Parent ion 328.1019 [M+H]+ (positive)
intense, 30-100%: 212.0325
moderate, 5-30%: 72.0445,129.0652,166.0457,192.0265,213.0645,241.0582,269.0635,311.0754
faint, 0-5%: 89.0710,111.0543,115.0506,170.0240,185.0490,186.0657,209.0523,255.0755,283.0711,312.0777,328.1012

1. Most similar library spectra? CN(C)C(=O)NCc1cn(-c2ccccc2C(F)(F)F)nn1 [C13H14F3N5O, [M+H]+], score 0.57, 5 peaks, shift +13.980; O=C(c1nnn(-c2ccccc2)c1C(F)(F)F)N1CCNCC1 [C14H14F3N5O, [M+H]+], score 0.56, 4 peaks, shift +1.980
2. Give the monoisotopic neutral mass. 327.0943
3. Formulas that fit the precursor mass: C13H12F3N5O2 (+1.0 ppm), C9H19FN5O3PS (+4.9 ppm), C12H18N5O2PS (+8.4 ppm); 61 CHNOPSFCl formulas within 10 ppm
4. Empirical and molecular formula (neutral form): C13H12F3N5O2
5. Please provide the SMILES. NC(=O)CCNC(=O)c1cn(-c2ccccc2C(F)(F)F)nn1
6. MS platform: Bruker timsTOF Pro 2
7. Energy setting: 20 eV
8. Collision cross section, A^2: 236.8
